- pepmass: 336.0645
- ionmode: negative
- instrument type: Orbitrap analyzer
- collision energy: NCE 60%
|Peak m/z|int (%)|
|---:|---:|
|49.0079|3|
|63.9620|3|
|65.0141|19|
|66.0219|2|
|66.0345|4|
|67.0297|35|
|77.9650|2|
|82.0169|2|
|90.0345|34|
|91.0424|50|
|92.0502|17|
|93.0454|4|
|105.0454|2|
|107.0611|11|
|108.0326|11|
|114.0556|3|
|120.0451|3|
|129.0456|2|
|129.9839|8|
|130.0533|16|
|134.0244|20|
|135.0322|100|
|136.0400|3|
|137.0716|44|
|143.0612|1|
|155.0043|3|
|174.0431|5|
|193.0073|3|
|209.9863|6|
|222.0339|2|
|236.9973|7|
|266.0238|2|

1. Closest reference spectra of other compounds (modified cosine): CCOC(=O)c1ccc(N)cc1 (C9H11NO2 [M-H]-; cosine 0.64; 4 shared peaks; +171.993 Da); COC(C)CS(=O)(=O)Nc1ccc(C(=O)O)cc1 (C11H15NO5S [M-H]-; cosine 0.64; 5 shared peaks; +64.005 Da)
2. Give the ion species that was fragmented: [M-H]-
3. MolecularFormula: C14H15N3O5S
4. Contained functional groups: carboxylic acid; aniline nitrogen; sulfonamide; benzene ring; pyrazole
5. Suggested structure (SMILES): O=C(O)c1ccc(NS(=O)(=O)c2cnn(C3CCOC3)c2)cc1
